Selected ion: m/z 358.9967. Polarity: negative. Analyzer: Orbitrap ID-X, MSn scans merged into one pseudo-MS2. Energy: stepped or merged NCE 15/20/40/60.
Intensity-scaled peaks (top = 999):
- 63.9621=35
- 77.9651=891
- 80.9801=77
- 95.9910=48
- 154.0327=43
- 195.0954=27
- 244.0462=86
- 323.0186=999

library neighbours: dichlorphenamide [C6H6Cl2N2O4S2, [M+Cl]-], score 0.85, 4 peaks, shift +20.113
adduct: [M+Cl]-
formula: C10H16N2O4S3
fragments: 323.0186 C10H15N2O4S3-; 244.0462 C10H14NO2S2-; 77.9651 NO2S-
class: Organoheterocyclic compounds > Thiophenes > 2,3,5-trisubstituted thiophenes
groups: sulfone; secondary amine; sulfonamide; thiophene
name: dorzolamide
smiles: CCNC1CC(C)S(=O)(=O)c2sc(S(N)(=O)=O)cc21
